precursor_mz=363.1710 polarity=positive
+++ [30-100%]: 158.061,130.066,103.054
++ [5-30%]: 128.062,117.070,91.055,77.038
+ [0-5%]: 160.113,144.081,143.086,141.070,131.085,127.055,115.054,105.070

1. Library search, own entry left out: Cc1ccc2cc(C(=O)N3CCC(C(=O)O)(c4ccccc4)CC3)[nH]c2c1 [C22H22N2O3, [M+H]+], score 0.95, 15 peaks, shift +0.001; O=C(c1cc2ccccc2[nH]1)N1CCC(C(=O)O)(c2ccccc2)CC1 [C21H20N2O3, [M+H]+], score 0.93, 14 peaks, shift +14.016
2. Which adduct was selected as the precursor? [M+Na]+
3. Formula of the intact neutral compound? C17H28N2O3S
4. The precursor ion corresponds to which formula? C17H28N2NaO3S+
5. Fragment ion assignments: 158.061 C5H13NNaOS+; 103.054 C8H7+; 91.055 C7H7+
6. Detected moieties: amide; sulfone; tertiary amine; benzene ring
7. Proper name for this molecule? 2-[tert-butyl(2-methanesulfonylethyl)amino]-N-(3-ethylphenyl)acetamide
8. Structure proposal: CCc1cccc(NC(=O)CN(CCS(C)(=O)=O)C(C)(C)C)c1
9. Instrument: Bruker timsTOF Pro 2
10. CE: 60 eV
11. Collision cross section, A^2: 191.9
